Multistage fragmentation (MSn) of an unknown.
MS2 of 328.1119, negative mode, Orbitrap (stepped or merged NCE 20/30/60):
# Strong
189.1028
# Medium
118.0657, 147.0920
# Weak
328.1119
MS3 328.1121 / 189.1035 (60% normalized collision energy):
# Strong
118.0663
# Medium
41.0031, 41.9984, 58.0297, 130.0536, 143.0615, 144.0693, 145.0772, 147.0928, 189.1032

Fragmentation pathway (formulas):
C17H18N3O2S-, minus C6H5NOS gives C11H13N2O-
1. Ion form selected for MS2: [M-H]-
2. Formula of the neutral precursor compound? C17H19N3O2S
3. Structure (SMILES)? CC(=O)N1CCc2ccc(NC(=O)NCc3cccs3)cc2C1
